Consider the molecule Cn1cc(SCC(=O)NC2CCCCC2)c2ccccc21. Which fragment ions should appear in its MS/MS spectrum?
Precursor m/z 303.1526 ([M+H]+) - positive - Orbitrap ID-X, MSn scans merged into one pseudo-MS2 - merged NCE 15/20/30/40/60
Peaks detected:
55.0541   19 C4H7+
77.0385   9 C6H5+
83.0854   15 C6H11+
95.0490   21 C6H7O+
100.1118   36 C6H14N+
105.0698   18
118.0650   18 C8H8N+
121.0105   20
133.0646   44
162.0371   100 C9H8NS+
258.0947   16 C15H16NOS+
303.1521   40 C17H23N2OS+
